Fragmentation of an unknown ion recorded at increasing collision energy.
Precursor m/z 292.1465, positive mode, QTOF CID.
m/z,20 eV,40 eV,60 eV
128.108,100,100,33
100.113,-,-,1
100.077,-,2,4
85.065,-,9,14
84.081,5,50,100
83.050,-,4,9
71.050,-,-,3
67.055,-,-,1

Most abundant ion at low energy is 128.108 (C7H14NO+); at high energy it is 84.081 (C5H10N+).
- Ion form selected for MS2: [M+H]+
- What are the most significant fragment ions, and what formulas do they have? 128.108 C7H14NO+; 85.065 C5H9O+; 84.081 C5H10N+
- Formula: C15H18FN3O2
- Predicted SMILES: CN(Cc1nc(-c2ccccc2F)no1)CC1CCCO1
